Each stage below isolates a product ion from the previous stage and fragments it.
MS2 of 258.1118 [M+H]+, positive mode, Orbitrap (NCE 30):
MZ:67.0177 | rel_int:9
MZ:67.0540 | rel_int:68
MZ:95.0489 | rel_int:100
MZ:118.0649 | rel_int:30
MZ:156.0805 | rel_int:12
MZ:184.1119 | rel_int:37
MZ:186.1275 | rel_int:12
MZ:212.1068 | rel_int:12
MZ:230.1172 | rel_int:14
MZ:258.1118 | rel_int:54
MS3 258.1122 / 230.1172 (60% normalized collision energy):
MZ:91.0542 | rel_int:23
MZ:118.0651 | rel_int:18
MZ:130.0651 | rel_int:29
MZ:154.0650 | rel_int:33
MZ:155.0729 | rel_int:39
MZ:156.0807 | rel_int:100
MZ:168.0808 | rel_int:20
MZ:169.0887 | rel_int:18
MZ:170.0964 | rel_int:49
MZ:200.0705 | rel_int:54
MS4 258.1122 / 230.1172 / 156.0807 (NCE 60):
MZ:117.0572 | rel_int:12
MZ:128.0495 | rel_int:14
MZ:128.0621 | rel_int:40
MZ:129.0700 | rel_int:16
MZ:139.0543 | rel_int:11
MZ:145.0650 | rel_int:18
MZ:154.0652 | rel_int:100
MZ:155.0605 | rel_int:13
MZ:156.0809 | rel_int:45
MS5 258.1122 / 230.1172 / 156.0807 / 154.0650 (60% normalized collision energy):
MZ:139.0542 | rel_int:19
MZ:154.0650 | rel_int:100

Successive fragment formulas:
C15H16NO3+, minus CO gives C14H16NO2+, minus C3H6O2 gives C11H10N+, minus H2 gives C11H8N+
Formula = C15H15NO3
Smiles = O=C(O)C1CN(C(=O)C2CC23CC3)c2ccccc21
